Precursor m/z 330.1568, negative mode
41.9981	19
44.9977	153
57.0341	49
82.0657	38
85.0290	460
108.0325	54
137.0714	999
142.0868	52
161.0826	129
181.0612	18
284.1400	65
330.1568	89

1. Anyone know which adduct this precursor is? [M-H]-
2. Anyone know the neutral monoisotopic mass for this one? 331.1644
3. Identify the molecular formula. C16H21N5O3
4. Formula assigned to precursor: C16H20N5O3-
5. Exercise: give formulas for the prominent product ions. 161.0826 C8H9N4-; 142.0868 C7H12NO2-; 137.0714 C7H9N2O-; 85.0290 C4H5O2-; 82.0657 C5H8N-; 57.0341 C3H5O-
6. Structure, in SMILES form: Cc1nn(C)c2ncc(NC(=O)N3CCOC4(CCOC4)C3)cc12
7. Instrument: Orbitrap ID-X
8. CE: NCE 30%
